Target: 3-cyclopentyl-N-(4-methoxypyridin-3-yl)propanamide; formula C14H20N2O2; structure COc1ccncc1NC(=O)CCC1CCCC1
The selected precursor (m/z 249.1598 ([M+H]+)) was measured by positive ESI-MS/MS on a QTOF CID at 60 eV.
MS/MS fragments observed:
69.0449 (7), 79.0542 (3), 81.0449 (3), 82.0527 (6), 83.0366 (33), 94.0290 (13), 110.0477 (100), 125.0712 (10)
